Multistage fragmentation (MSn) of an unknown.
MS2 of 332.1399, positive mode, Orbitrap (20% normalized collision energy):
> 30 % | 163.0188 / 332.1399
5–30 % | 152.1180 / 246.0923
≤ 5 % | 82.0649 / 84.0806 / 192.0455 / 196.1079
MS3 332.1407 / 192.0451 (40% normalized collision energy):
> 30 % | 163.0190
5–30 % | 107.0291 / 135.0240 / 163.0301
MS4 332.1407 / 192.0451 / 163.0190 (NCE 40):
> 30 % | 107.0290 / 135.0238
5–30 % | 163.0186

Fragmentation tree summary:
C17H19FN3O3+, minus C7H12N2O gives C10H7FNO2+, minus CH3N gives C9H4FO2+
- Give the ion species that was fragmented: [M+H]+
- Which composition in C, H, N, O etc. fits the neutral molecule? C17H18FN3O3
- Can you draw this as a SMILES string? O=C(c1cc(F)cc2ccoc12)N1CCC(N2CCNC2=O)CC1
